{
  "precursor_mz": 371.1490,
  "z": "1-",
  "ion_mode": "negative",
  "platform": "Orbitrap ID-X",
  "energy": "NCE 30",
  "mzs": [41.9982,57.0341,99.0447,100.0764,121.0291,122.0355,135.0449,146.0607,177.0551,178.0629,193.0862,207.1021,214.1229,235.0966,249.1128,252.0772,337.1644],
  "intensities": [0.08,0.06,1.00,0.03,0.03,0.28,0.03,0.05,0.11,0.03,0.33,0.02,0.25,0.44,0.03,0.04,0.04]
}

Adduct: [M-H]-
Neutral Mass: 372.1573
Candidate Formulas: C20H19F3N4 (+0.3 ppm), C21H24O6 (-2.7 ppm), C9H21F5N6O4 (+4.9 ppm); 43 CHNOPSFCl formulas within 5 ppm
Formula: C21H24O6
Class: Diarylheptanoids / Linear diarylheptanoids
Smiles: COc1cc(CCC(=O)CC(=O)CCc2ccc(O)c(OC)c2)ccc1O
Name: Tetrahydrocurcumin
